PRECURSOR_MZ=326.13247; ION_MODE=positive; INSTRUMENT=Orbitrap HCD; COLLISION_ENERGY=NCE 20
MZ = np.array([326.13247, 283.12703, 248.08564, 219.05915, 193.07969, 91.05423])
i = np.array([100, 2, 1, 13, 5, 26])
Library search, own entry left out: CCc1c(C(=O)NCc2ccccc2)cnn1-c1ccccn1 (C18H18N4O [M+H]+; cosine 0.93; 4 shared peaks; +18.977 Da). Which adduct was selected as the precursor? [M+H]+. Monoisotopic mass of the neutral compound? 325.1249. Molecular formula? C18H19N3OS. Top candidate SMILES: CC(C)c1nc(-n2cccc2)sc1C(=O)NCc1ccccc1. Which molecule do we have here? N-BENZYL-4-(PROPAN-2-YL)-2-(1H-PYRROL-1-YL)-1,3-THIAZOLE-5-CARBOXAMIDE.
